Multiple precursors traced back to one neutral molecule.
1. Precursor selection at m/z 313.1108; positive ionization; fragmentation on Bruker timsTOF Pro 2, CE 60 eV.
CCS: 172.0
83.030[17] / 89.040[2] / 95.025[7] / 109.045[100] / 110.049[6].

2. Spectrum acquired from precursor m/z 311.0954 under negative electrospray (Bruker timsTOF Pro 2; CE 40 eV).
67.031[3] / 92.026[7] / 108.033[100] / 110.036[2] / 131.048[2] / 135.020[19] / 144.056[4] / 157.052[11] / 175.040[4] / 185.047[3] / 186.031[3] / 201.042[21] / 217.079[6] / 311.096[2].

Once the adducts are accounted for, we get 312.1035 from 313.1108 as [M+H]+; 312.1027 from 311.0954 as [M-H]-.
{"formula": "C16H13FN4O2", "fragments": "from the [M-H]- precursor, 201.042 C9H5N4O2-; 157.052 C8H5N4-; 135.020 C6H3N2O2-; 108.033 C5H4N2O-; 92.026 C4H2N3-", "smiles": "O=C(Nc1cccn(Cc2ccc(F)cc2)c1=O)c1cnc[nH]1"}
